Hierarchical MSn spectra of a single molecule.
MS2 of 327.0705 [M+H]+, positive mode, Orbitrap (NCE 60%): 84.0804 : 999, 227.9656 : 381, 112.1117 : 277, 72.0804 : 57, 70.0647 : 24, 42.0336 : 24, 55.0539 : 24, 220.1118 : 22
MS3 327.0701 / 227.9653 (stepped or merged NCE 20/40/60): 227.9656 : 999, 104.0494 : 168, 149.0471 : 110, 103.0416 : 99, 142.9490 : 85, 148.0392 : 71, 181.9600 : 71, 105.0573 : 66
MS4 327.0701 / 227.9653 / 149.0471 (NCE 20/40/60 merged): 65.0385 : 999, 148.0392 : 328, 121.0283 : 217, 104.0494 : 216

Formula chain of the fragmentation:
C14H20BrN2O2+, minus C6H13N gives C8H7BrNO2+, minus Br gives C8H7NO2+
1. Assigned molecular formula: C14H19BrN2O2
2. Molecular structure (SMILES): O=C(O)c1cc(Br)cc(NCCCN2CCCC2)c1
